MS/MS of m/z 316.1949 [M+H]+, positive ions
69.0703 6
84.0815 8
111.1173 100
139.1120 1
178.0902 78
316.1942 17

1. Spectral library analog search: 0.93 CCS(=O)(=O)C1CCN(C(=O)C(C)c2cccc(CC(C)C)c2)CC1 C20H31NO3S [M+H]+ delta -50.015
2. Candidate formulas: C14H23F2N5O (+1.8 ppm), C11H24F3N5O2 (-1.9 ppm), C16H29NO3S (+2.6 ppm), C12H28F2N3O2P (-3.5 ppm), C16H26FNO4 (+9.6 ppm); 14 CHNOPSFCl formulas within 10 ppm
3. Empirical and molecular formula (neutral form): C16H29NO3S
4. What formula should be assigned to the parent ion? C16H30NO3S+
5. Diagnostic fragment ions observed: 84.0815 = tetrahydropyridinium (piperidine type)
6. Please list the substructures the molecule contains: amide; sulfone; piperidine
7. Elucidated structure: O=S(=O)(CC)C1CCN(C(=O)C2(C)CCCCCC2)CC1
8. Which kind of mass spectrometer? Bruker timsTOF Pro 2
9. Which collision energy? stepped 20/40/60 eV
10. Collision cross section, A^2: 172.4
